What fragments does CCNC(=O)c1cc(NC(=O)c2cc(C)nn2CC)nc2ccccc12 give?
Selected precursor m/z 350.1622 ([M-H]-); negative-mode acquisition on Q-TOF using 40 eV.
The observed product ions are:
81.0463 47
143.0619 3
152.0828 3
169.0406 100
240.0775 3
250.0869 4
251.0938 3
279.1261 23
CCS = 193.7
